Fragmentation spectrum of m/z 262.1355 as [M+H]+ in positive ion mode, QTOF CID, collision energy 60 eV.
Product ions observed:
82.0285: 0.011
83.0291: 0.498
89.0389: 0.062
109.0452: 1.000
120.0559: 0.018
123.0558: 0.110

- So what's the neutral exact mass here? 261.1277
- Assign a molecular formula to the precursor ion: C14H17FN3O+
- For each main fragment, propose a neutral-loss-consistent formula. 123.0558 C6H7N2O+; 109.0452 C7H6F+; 89.0389 C7H5+
- Annotate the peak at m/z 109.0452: C7H6F+
- Which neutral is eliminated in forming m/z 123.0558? C8H10FN
- Are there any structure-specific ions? 109.0452 = fluorobenzyl
- Neutral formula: C14H16FN3O
- What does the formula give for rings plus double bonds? 8
- Functional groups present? amide, benzene ring, pyrazole, aryl fluoride
- Any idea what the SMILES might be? Cc1c(C(=O)N(C)Cc2ccccc2F)cnn1C
